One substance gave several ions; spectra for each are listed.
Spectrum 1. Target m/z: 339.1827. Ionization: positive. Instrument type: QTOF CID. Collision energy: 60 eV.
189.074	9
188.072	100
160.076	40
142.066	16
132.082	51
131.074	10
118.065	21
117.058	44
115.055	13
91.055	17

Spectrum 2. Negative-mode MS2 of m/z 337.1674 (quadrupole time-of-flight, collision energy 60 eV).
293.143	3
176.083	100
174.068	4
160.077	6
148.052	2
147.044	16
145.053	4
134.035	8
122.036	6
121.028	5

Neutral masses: 338.1754 from 339.1827 as [M+H]+; 338.1747 from 337.1674 as [M-H]-.
Q: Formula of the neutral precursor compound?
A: C19H22N4O2
Q: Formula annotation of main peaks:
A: from the [M-H]- precursor, 293.143 C17H17N4O-, 176.083 C9H10N3O-, 160.077 C10H10NO-, 134.035 C6H4N3O-, 122.036 C5H4N3O-
Q: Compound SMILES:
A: CN1C(=O)CCc2cc(C(=O)Nc3cc(C4CCCC4)[nH]n3)ccc21
